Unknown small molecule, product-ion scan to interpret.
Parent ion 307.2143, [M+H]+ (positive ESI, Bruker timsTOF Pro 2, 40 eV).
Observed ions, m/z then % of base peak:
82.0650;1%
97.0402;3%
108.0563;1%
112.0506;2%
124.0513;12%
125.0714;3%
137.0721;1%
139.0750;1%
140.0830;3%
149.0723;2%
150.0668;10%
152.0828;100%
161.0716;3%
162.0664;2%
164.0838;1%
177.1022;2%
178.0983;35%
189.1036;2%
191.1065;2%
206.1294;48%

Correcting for [M+H]+, the parent compound comes out at 307.2143 - 1.0073 = 306.2070 Da.
Mass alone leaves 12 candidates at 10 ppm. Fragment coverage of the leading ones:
C14H31N2O3P -0.7 ppm, 91%
C16H26N4O2 +4.7 ppm, 100%
C11H27ClN8 +7.5 ppm, 93%
A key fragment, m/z 140.0830, matches C6H10N3O+ derived from C16H26N4O2 and has no counterpart in C11H27ClN8.
Selected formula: C16H26N4O2 (error +4.7 ppm, RDBE 6).
Annotated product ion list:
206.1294 C11H16N3O+, loss of C5H11NO
178.0983 C9H12N3O+, loss of C7H15NO
152.0828 C7H10N3O+, loss of C9H17NO
150.0668 C7H8N3O+, loss of C9H19NO
125.0714 C6H9N2O+, loss of C10H18N2O
124.0513 C5H6N3O+, loss of C11H21NO
97.0402 C4H5N2O+, loss of C12H22N2O
Substructures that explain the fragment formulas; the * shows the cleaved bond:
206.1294 *C1CCN(c2nccn(CC)c2=O)CC1
125.0714 *c1nccn(CC)c1=O
97.0402 *c1nccn(*)c1=O
Matched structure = 1-ethyl-3-{4-[(oxan-3-yl)amino]piperidin-1-yl}-1,2-dihydropyrazin-2-one, C16H26N4O2, C1CC(NC2CCCOC2)CCN1c1nccn(CC)c1=O
